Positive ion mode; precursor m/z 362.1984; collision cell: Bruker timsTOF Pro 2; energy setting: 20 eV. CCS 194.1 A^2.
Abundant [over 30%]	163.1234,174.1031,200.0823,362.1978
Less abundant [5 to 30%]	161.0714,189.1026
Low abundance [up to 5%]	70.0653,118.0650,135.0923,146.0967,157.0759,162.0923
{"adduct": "[M+H]+", "candidate_formulas": "C21H23N5O (+2.4 ppm), C16H23F4N5 (+6.0 ppm), C12H26F3N5O4 (-7.1 ppm), C15H27F4NO4 (+9.7 ppm); 41 CHNOPSFCl formulas within 10 ppm", "formula": "C21H23N5O", "fragments": "200.0823 C11H10N3O+, 174.1031 C10H12N3+, 163.1234 C10H15N2+", "smiles": "Cc1c(NC(=O)N2CCC(Nc3ccccc3)C2)cnn1-c1ccccc1"}
